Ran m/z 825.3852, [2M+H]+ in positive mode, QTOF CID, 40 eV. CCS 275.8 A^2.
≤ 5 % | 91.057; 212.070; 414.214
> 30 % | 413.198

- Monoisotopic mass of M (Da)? 412.1899
- What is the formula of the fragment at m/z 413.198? C25H25N4O2+
- Deduce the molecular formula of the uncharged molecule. C25H24N4O2
- Structure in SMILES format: O=C(c1ccc(OCc2ccccc2)nc1)N1CCC(c2nc3ccccc3[nH]2)CC1
